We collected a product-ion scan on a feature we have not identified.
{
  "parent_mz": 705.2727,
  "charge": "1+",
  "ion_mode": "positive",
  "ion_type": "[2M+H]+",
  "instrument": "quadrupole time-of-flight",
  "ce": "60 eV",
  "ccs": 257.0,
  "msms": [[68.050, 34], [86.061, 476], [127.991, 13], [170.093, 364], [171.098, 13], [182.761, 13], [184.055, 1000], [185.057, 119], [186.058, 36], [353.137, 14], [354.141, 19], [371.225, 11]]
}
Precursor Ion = C28H41N12O6S2+
Fragments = 184.055 C7H10N3OS+, 86.061 C4H8NO+, 68.050 C4H6N+
Formula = C14H20N6O3S
Rdbe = 8
Groups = alcohol, urea, pyrrolidine
Smiles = N(C(=O)N1CC(O)CC1c1nc(C)no1)c1nnc(C(C)(C)C)s1
